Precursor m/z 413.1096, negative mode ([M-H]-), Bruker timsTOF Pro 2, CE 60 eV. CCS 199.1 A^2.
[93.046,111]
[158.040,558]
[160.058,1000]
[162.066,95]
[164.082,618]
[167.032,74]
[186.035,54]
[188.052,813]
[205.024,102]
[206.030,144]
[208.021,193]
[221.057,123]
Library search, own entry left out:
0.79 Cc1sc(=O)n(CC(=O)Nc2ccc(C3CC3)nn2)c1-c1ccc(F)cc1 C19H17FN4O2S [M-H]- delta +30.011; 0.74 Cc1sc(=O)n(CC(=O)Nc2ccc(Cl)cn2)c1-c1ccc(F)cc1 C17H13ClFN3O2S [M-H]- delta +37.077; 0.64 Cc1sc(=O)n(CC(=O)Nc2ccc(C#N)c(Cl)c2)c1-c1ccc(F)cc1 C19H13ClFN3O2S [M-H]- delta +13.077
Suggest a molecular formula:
C20H19FN4O3S
Give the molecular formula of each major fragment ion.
221.057 C11H10FN2S-; 164.082 C8H10N3O-; 93.046 C5H5N2-
Inferred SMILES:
Cc1sc(=O)n(CC(=O)Nc2cc(C(=O)N(C)C)ccn2)c1-c1ccc(F)cc1
